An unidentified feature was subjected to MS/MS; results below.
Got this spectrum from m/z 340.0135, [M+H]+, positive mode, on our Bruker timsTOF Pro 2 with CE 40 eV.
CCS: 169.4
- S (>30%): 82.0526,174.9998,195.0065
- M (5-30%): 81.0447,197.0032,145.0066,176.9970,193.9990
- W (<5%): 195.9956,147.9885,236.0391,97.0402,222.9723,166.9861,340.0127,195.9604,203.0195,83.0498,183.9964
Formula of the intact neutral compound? C11H9ClF3N3O2S
Give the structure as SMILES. Cn1cc(S(=O)(=O)Nc2ccc(Cl)cc2C(F)(F)F)cn1
